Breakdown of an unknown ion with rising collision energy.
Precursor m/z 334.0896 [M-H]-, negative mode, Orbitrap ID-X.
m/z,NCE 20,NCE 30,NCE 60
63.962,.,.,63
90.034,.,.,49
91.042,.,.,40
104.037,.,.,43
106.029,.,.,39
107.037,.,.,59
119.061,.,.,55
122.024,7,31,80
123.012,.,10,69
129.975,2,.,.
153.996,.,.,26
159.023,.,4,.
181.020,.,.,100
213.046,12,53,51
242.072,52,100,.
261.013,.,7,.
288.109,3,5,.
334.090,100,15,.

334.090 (C12H20N3O4S2-) is most intense at low collision energy but is overtaken by 181.020 (C8H7NO2S-) at high collision energy.
1. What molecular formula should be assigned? C12H21N3O4S2
2. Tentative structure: CN=S(=O)(c1ccc(NS(=O)(=O)CCOC)cc1)N(C)C
